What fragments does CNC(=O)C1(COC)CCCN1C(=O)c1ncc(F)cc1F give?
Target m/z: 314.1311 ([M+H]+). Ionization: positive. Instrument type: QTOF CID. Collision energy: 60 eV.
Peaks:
114.0157 100 C5H2F2N+
98.0605 18 C5H8NO+
142.0105 9 C6H2F2NO+
82.0655 3 C5H8N+
64.0185 3 C4H2N+
113.0842 2 C6H11NO+
114.0920 2 C6H12NO+
CCS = 164.6
